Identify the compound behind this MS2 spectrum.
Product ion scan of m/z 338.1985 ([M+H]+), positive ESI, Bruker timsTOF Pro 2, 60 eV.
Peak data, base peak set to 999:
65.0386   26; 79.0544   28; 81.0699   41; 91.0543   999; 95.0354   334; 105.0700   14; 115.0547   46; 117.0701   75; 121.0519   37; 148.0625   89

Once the [M+H]+ adduct is accounted for, M = 338.1985 - 1.0073 = 337.1912 Da.
At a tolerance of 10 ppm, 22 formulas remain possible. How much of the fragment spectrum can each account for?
C16H24FN5O2 -0.5 ppm, 100%
C17H28N3O2P -2.0 ppm, 100%
C18H28ClN3O -2.6 ppm, 100%
C19H23N5O +2.9 ppm, 100%
C16H27N5OS -7.1 ppm, 100%
Equal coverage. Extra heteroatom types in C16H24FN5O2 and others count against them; C19H23N5O stands (+2.9 ppm, RDBE 11).
Interpretation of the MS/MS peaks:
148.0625 C6H6N5+, loss of C13H18O
117.0701 C9H9+, loss of C10H15N5O
115.0547 C9H7+, loss of C10H17N5O
91.0543 C7H7+, loss of C12H17N5O
81.0699 C6H9+, loss of C13H15N5O
These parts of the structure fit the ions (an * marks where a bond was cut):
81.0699 *CC1(*)CCCC1
The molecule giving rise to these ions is COCc1cc(NCC2(c3ccccc3)CCCC2)n2ncnc2n1 (C19H23N5O).
